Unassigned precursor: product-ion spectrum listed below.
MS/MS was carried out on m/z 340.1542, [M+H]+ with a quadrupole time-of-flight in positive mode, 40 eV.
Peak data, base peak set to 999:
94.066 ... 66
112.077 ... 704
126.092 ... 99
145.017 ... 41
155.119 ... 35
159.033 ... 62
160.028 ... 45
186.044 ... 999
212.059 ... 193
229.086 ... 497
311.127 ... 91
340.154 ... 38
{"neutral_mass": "339.1462", "precursor_ion": "C15H23ClN5O2+", "fragments": "229.086 C9H14ClN4O+, 186.044 C7H9ClN3O+, 112.077 C6H10NO+", "formula": "C15H22ClN5O2", "rdbe": "7", "groups": "lactam, methoxy, tertiary amine, aniline nitrogen, piperazine, pyrimidine, aryl chloride", "name": "5-[4-(5-chloro-2-methoxypyrimidin-4-yl)piperazin-1-yl]azepan-2-one", "smiles": "COc1ncc(Cl)c(N2CCN(C3CCNC(=O)CC3)CC2)n1"}
